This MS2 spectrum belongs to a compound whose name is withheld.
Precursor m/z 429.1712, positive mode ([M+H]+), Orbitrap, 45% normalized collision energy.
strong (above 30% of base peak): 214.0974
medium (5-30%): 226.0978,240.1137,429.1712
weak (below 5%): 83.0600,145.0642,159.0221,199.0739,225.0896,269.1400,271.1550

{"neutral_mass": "428.1631", "precursor_ion": "C20H25N6O3S+", "fragments": "240.1137 C14H14N3O+; 226.0978 C13H12N3O+; 214.0974 C12H12N3O+", "formula": "C20H24N6O3S", "rdbe": "12", "groups": "methoxy; aniline nitrogen; sulfonamide; benzene ring; pyrazole", "smiles": "O=S(=O)(c1c(C)n[nH]c1C)N(C)C1CN(c2ccc(-c3ccccc3OC)nn2)C1"}
